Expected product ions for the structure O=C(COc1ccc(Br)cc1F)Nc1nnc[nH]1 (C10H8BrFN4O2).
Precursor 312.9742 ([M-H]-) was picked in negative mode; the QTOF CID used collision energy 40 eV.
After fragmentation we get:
1) 78.919,47 (Br-)
2) 123.030,12 (C4H3N4O-)
3) 123.036,5
4) 188.935,100 (C6H3BrFO-)
5) 234.962,4
6) 236.977,3
